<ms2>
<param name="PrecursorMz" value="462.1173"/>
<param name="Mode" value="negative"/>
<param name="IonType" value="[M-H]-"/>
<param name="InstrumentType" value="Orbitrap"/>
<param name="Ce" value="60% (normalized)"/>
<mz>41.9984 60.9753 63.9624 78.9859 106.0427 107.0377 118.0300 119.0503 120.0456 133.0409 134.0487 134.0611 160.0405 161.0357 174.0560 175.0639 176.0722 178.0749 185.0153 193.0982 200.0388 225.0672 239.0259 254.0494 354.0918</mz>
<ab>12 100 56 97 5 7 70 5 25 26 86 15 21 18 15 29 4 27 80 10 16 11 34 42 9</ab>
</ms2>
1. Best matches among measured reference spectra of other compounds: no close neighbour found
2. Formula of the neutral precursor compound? C21H25N3O5S2
3. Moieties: amide, methoxy, aniline nitrogen, sulfonamide, thioether, benzene ring
4. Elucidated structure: C1SCC1Oc1ccc(C=NNC(=O)C(C)N(c2ccc(OC)cc2)S(C)(=O)=O)cc1
